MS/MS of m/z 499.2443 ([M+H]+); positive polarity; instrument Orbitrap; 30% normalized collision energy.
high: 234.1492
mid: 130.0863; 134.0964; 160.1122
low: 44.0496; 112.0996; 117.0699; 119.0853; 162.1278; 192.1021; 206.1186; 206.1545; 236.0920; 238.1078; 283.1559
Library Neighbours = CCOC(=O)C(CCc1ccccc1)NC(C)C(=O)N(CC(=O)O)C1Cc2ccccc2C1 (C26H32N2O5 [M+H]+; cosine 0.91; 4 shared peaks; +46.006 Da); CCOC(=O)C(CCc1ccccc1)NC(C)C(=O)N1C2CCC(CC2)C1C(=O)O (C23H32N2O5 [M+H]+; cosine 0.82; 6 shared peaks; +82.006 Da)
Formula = C27H34N2O7
Class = Carboxylic acids and derivatives / Amino acids, peptides, and analogues
Groups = carboxylic acid; ester; amide; methoxy; secondary amine; benzene ring
Name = Moexipril
Smiles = CCOC(=O)C(CCc1ccccc1)NC(C)C(=O)N1Cc2cc(OC)c(OC)cc2CC1C(=O)O
